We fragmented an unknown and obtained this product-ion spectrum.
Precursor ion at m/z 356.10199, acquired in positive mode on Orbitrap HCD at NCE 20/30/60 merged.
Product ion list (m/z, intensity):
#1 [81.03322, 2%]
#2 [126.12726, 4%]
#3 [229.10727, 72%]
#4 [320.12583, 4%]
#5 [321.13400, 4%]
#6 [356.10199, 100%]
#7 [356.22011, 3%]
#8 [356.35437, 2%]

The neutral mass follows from [M+Na]+ as 356.10199 - 22.9892 = 333.1128 Da.
For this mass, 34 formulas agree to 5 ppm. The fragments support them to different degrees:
C8H18ClF2N7O3 0.0 ppm, 98%
C18H20ClNO3 -1.2 ppm, 100%
C11H20ClN7OS -3.3 ppm, 100%
C15H21ClFNO4 -4.6 ppm, 100%
Coverage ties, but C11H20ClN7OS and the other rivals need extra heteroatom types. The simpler C18H20ClNO3 is right (-1.2 ppm; RDBE 9).
Annotated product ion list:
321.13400 C18H20NNaO3+, loss of a chlorine radical (Cl)
320.12583 C18H19NNaO3+, loss of hydrogen chloride (ClH)
229.10727 C12H16NNaO2+, loss of C6H4ClO
Fragment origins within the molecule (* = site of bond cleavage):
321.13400 *c1ccccc1OCc1ccc(C(=O)N2CCCC(C)C2)o1
320.12583 *c1ccccc1OCc1ccc(C(=O)N2CCCC(C)C2)o1
229.10727 *Cc1ccc(C(=O)N2CCCC(C)C2)o1
Structure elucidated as CC1CCCN(C(=O)c2ccc(COc3ccccc3Cl)o2)C1; its formula is C18H20ClNO3.
Exact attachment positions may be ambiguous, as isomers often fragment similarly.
